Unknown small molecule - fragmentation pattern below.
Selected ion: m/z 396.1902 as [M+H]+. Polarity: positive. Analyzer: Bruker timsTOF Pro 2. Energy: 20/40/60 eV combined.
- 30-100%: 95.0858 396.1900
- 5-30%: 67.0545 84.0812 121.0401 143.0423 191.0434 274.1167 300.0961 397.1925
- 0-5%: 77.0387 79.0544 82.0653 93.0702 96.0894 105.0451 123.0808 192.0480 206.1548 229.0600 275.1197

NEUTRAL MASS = 395.1821
PRECURSOR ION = C20H25F3N3O2+
FRAGMENTS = 300.0961 C13H13F3N3O2+, 274.1167 C12H15F3N3O+, 191.0434 C7H6F3N2O+, 121.0401 C6H5N2O+, 95.0858 C7H11+, 93.0702 C7H9+, 84.0812 C5H10N+, 67.0545 C5H7+
DIAGNOSTIC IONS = 84.0812 = tetrahydropyridinium (piperidine type)
FORMULA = C20H24F3N3O2
RDBE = 9
GROUPS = amide, pyridine, piperidine, trifluoromethyl
SMILES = C=CCC(CC=C)C(=O)N1CCC(N(C(=O)C(F)(F)F)c2cccnc2)CC1
NAME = 2,2,2-trifluoro-N-{1-[2-(prop-2-en-1-yl)pent-4-enoyl]piperidin-4-yl}-N-(pyridin-3-yl)acetamide
